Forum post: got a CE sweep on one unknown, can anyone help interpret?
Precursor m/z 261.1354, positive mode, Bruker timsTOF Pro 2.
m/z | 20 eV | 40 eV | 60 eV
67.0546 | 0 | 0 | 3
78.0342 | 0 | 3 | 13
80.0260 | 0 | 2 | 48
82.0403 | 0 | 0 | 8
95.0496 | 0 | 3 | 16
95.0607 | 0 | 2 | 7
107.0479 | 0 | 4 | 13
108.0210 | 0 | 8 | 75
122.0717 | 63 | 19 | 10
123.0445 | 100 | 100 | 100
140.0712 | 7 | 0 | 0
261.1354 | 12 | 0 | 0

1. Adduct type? [M+H]+
2. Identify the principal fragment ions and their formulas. 123.0445 C7H7O2+, 122.0717 C6H8N3+, 108.0210 C4H2N3O+, 107.0479 C7H7O+, 95.0496 C6H7O+, 80.0260 C3H2N3+, 78.0342 C5H4N+
3. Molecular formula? C13H16N4O2
4. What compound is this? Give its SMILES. CCc1occc1C(=O)NC1(c2nnc[nH]2)CCC1
